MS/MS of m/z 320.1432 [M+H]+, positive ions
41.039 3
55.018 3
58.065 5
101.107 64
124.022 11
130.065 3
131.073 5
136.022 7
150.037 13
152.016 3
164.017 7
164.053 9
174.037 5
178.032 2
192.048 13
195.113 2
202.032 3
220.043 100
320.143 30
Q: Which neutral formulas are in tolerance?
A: C24H17N (-0.6 ppm), C9H21N9S2 (-0.7 ppm), C16H21N3O2S (+1.5 ppm); 21 CHNOPSFCl formulas within 5 ppm
Q: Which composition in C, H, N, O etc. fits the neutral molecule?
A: C16H21N3O2S
Q: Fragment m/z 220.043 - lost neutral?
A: C5H12N2
Q: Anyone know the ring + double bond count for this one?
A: 8
Q: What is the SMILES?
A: CN1CCN(C(=O)CC2CSc3ccccc3NC2=O)CC1
Q: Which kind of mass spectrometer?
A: Orbitrap ID-X
Q: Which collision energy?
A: merged NCE 20/30/60
